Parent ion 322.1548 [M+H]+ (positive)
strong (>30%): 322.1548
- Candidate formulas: C11H20F5N3O2 (-0.1 ppm), C19H19N3O2 (-0.6 ppm), C12H24F4NO2P (-1.7 ppm); 17 CHNOPSFCl formulas within 5 ppm
- Elemental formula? C19H19N3O2
- MS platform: Orbitrap ID-X
- Which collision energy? NCE 20%
